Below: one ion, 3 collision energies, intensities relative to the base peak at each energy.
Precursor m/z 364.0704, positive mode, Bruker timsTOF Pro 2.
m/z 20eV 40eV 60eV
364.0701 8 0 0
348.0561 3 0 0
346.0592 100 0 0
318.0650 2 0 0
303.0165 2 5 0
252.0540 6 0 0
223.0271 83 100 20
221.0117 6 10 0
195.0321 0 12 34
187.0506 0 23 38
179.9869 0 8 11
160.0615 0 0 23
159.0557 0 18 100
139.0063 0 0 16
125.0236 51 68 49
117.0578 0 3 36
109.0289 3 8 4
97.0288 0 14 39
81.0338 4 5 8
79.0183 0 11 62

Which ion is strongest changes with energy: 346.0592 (C16H13ClN3O4+) at the low end, 159.0557 (C9H7N2O+) at the high end.
How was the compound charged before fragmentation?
[M+H]+
Annotate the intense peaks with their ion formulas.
346.0592 C16H13ClN3O4+; 223.0271 C10H8ClN2O2+; 221.0117 C10H6ClN2O2+; 195.0321 C9H8ClN2O+; 187.0506 C10H7N2O2+; 179.9869 C8H3ClNO2+; 159.0557 C9H7N2O+; 139.0063 C6H4ClN2+
So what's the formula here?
C16H14ClN3O5
Inferred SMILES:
O=C(NCc1ccc(C(=O)O)o1)c1ccc(Cl)c(N2CCNC2=O)c1
Which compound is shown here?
5-({[4-chloro-3-(2-oxoimidazolidin-1-yl)phenyl]formamido}methyl)furan-2-carboxylic acid
